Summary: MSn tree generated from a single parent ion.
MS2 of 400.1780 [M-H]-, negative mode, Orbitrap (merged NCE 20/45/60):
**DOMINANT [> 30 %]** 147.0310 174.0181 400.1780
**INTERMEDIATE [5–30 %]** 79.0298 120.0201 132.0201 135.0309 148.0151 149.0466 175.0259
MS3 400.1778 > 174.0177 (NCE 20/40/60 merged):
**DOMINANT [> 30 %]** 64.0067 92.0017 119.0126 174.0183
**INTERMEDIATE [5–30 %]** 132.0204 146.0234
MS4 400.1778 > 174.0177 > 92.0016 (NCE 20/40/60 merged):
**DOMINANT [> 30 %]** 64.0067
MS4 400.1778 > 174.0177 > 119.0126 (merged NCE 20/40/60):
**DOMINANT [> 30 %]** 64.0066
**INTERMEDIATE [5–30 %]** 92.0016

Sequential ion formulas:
C23H22N5O2- -(C16H20N)-> C7H2N4O2- -(C2HNO)-> C5HN3O-
- Empirical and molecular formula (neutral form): C23H23N5O2
- Putative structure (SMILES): O=C(Cn1ncc2c(=O)[nH]cnc21)NC(CCCc1ccccc1)c1ccccc1
